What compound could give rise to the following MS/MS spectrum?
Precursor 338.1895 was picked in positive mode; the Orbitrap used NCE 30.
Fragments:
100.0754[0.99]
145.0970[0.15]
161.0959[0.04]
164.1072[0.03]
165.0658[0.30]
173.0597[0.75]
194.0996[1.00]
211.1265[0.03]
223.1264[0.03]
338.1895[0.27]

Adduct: [M+H]+
Neutral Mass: 337.1824
Diagnostic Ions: 100.0754 = methylene-morpholinium
Formula: C17H27N3O2S
Smiles: O1CCN(CC(=O)NCCc2nc(C3CCCCC3)cs2)CC1
